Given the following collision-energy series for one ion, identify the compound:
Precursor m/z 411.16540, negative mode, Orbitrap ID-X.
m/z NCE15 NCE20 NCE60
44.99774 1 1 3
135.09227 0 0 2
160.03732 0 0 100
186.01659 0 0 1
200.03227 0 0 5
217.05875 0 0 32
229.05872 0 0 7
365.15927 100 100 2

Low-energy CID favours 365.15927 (C18H20F3N4O-), whereas high-energy CID favours 160.03732 (C7H5F3N-).
Precursor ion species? [M+HCOO]-. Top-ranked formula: C18H21F3N4O. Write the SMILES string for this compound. Cn1nccc1C1CCCN(CC(=O)Nc2cccc(C(F)(F)F)c2)C1.
